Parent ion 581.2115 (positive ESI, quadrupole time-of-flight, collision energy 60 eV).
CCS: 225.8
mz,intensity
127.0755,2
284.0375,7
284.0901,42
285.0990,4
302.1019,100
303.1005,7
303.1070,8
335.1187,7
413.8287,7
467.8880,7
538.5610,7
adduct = [2M+Na]+
neutral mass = 279.1107
formula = C14H17NO5
precursor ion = C28H34N2NaO10+
rdbe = 7
smiles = O=C(CCC1CCCO1)Nc1ccc(O)c(C(=O)O)c1
